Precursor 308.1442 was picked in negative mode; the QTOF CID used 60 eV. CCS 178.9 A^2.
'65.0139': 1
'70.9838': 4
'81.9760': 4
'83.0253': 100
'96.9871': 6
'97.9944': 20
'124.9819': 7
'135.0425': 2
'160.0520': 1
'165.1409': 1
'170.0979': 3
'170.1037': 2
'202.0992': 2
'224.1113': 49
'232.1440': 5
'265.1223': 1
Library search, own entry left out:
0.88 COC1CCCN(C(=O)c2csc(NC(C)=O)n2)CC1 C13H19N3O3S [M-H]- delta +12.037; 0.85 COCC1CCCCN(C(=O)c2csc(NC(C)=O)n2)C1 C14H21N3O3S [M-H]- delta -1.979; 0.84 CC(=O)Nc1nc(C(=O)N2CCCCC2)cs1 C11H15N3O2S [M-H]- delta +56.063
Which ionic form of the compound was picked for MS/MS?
[M-H]-
What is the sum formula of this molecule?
C15H23N3O2S
Q: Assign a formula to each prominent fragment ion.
124.9819 C4HN2OS-; 97.9944 C3H2N2S-; 96.9871 C3HN2S-; 81.9760 C3NS-
What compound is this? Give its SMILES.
CCCC1CCCN(C(=O)c2csc(NC(C)=O)n2)CC1
